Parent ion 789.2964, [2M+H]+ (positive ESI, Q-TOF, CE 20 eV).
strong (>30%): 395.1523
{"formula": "C21H19FN4O3"}
